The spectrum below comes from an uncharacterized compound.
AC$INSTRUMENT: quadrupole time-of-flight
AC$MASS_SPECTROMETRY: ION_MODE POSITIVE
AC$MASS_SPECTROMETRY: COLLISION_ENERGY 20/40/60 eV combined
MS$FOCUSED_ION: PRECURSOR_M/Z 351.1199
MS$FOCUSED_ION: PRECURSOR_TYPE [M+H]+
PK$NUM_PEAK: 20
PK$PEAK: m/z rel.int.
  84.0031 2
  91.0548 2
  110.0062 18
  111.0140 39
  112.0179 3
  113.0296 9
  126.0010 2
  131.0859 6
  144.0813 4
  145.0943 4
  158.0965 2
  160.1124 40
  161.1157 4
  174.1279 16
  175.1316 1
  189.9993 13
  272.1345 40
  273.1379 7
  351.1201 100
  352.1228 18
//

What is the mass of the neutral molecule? 350.1123. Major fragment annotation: 272.1345 C16H20N2S+; 189.9993 C6H8NO2S2+; 174.1279 C12H16N+; 160.1124 C11H14N+; 131.0859 C10H11+; 113.0296 C5H7NS+; 111.0140 C5H5NS+; 110.0062 C5H4NS+. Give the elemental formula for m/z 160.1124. C11H14N+. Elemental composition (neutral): C17H22N2O2S2. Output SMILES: CC1(C)CN(Cc2csc(CS(C)(=O)=O)n2)Cc2ccccc21.
